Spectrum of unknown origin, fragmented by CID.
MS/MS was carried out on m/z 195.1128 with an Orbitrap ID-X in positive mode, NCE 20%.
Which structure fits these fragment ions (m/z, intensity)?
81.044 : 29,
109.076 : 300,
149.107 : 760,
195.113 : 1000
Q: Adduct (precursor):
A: [M+H]+
Q: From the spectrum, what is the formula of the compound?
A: C10H14N2O2
Q: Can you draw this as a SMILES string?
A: O=C(O)C(C)(C)n1ccc(C2CC2)n1
